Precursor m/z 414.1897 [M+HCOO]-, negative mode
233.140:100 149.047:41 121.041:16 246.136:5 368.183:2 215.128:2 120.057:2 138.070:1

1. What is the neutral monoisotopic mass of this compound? 369.1913
2. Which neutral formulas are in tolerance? C18H23N7O2 (+0.5 ppm), C16H32ClNO6 (-0.9 ppm), C16H33FNO3PS (+3.3 ppm); 49 CHNOPSFCl formulas within 10 ppm
3. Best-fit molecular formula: C18H23N7O2
4. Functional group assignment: amide; imidazole; pyrazole
5. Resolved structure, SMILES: Cn1cc(-c2nc(C3CCCCCN3C(=O)CCc3c[nH]cn3)no2)cn1
6. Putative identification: 3-(1H-imidazol-4-yl)-1-{2-[5-(1-methyl-1H-pyrazol-4-yl)-1,2,4-oxadiazol-3-yl]azepan-1-yl}propan-1-one
7. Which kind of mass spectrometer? Bruker timsTOF Pro 2
8. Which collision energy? 40 eV
9. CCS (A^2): 197.7
